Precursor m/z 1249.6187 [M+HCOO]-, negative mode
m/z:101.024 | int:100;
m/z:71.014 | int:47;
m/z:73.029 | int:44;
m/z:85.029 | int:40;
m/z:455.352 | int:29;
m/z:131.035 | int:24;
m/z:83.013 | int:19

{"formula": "C59H96O25", "precursor_ion": "C60H97O27-", "fragments": "101.024 C4H5O3-; 73.029 C3H5O2-; 71.014 C3H3O2-", "class": "Prenol lipids / Terpene glycosides", "smiles": "C1(O)C(OC2C(OC3C(OC4CCC5(C)C(CCC6(C)C5CC=C5C7CC(C)(C)CCC7(C(=O)OC7OC(CO)C(OC8OC(C)C(O)C(O)C8O)C(O)C7O)CCC56C)C4(C)C)OCC(O)C3O)OC(CO)C(O)C2O)OC(C)C(O)C1O", "instrument": "Orbitrap ID-X", "collision_energy": "NCE 60%"}
